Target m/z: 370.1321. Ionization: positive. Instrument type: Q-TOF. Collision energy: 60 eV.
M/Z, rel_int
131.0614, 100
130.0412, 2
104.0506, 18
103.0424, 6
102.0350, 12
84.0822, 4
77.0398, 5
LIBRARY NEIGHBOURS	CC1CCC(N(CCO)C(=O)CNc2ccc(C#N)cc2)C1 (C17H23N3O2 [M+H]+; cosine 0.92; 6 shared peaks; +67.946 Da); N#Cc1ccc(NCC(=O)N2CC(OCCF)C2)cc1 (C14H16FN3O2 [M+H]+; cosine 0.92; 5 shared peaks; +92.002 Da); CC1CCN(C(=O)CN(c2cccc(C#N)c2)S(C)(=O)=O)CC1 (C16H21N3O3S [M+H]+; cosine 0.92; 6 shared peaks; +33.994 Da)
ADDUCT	[M+H]+
NEUTRAL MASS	369.1244
CANDIDATE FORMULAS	C20H20ClN3O2 (+1.1 ppm), C11H21F5N3O3P (+2.0 ppm), C17H24Cl2F3N (+2.8 ppm), C13H22F3N5S2 (-5.6 ppm), C14H25Cl2N3O4 (+7.1 ppm); 93 CHNOPSFCl formulas within 10 ppm
FORMULA	C20H20ClN3O2
FRAGMENTS	104.0506 C7H6N+; 103.0424 C7H5N+; 102.0350 C7H4N+; 84.0822 C5H10N+; 77.0398 C6H5+
SMILES	C1CC(Oc2ccccc2Cl)CCN1C(=O)CNc1cccc(C#N)c1
